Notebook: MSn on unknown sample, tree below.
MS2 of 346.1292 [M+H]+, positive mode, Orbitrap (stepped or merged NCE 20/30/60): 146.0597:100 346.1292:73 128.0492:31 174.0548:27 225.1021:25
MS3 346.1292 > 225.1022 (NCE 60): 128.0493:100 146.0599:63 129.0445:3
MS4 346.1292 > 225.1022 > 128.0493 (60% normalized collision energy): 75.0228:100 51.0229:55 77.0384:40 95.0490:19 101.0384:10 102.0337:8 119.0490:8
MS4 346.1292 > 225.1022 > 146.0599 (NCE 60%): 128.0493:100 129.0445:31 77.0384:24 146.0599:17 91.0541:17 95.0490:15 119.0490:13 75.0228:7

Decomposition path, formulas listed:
C19H16N5O2+ -(C5H3N3O)-> C14H13N2O+ -(C5H7NO)-> C9H6N+
1. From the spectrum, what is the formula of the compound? C19H15N5O2
2. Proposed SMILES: N#Cc1nccnc1OC1CCN(C(=O)c2nccc3ccccc23)C1
